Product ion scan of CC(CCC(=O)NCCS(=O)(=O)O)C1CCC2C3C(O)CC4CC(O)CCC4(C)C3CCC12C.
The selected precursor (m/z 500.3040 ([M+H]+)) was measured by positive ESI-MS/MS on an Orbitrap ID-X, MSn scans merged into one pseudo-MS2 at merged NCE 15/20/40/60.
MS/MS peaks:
```
126.022 (1000) <C2H8NO3S+>
464.283 (924) <C26H42NO4S+>
81.070 (342) <C6H9+>
95.085 (328) <C7H11+>
93.070 (326) <C7H9+>
201.164 (320) <C15H21+>
107.085 (313) <C8H11+>
133.101 (292) <C10H13+>
119.085 (279) <C9H11+>
208.064 (269) <C7H14NO4S+>
215.179 (261) <C16H23+>
105.070 (256) <C8H9+>
121.101 (251) <C9H13+>
147.117 (218) <C11H15+>
161.132 (214) <C12H17+>
145.101 (205) <C11H13+>
```
